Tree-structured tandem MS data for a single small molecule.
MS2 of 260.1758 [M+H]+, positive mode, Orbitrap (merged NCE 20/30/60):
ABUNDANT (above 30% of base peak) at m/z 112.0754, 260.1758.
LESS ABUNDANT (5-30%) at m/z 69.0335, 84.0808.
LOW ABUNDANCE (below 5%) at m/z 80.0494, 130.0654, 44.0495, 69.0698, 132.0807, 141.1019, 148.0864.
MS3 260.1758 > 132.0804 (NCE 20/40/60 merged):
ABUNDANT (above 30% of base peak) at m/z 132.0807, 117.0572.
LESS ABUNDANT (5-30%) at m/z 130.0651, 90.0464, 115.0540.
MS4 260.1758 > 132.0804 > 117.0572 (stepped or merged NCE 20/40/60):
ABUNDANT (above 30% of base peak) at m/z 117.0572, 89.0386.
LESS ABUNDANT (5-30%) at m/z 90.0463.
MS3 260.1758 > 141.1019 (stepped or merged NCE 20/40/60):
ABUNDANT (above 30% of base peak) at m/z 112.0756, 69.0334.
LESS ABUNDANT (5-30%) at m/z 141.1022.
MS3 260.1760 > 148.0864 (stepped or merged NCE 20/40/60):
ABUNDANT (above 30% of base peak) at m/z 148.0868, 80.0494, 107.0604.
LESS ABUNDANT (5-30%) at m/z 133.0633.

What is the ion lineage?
C15H22N3O+ -(C6H12N2O)-> C9H10N+ -(CH3)-> C8H7N+
C15H22N3O+ -(C8H9N)-> C7H13N2O+
C15H22N3O+ -(C7H12O)-> C8H10N3+
formula: C15H21N3O
smiles: C1CC(c2cccnc2)N(CCN2CCCC2=O)C1
